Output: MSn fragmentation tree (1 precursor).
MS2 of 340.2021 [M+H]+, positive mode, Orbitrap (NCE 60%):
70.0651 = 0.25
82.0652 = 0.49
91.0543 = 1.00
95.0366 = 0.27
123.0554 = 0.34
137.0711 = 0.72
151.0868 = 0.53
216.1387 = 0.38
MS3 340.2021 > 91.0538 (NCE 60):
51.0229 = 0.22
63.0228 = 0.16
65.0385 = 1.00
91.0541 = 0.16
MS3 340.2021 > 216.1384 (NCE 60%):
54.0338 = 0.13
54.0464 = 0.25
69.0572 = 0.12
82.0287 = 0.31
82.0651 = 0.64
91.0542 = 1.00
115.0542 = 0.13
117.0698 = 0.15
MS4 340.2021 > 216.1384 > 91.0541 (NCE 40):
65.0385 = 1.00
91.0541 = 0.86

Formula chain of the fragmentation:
C20H26N3O2+ -(C13H19N3O2)-> C7H7+
C20H26N3O2+ -(C6H8N2O)-> C14H18NO+ -(C7H11NO)-> C7H7+
{"formula": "C20H25N3O2", "smiles": "COc1cnccc1N1CCN(C(=O)C(C)Cc2ccccc2)CC1"}
